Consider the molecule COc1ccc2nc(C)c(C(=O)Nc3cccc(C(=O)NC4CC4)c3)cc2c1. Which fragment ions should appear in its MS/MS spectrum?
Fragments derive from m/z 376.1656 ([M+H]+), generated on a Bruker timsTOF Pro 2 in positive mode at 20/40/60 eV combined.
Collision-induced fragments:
(115.0547;26)
(116.0503;77)
(129.0579;35)
(132.0450;21)
(145.0657;26)
(157.0524;47)
(158.0602;24)
(172.0765;489)
(200.0715;514)
(233.0802;39)
(234.0877;21)
(248.0960;44)
(259.0873;24)
(276.0991;419)
(277.1086;239)
(291.1143;45)
(303.0774;67)
(304.0851;55)
(319.1087;467)
(376.1664;1000)
Ion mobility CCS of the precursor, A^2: 189.1
